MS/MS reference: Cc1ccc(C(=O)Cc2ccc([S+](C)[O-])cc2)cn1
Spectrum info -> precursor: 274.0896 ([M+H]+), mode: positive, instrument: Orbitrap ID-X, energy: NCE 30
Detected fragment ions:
# Tall (above 30% of base peak)
259.066 [C14H13NO2S+]
# Medium (5-30%)
120.044 [C7H6NO+]; 122.018 [C7H6S+]; 274.089 [C15H16NO2S+]
# Short (below 5%)
256.079 [C15H14NOS+]
